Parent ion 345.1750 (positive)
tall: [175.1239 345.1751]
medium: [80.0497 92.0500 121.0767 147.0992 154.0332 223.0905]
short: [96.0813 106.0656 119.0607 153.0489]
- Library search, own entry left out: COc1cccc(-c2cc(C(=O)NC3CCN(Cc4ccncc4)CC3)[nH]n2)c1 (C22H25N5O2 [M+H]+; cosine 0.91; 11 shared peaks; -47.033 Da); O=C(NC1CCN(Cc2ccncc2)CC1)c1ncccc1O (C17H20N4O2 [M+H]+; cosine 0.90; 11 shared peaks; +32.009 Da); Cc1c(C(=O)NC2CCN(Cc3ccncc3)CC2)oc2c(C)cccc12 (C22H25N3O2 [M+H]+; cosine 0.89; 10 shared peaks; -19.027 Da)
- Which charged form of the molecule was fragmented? [M+H]+
- Empirical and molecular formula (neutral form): C18H24N4OS
- Parent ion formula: C18H25N4OS+
- functional_groups: amide, tertiary amine, pyridine, piperidine, thiazole
- Candidate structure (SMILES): CC(C)c1nc(C(=O)NC2CCN(Cc3ccncc3)CC2)cs1
- Instrument: Bruker timsTOF Pro 2
- CE: 20/40/60 eV combined
- CCS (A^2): 188.8
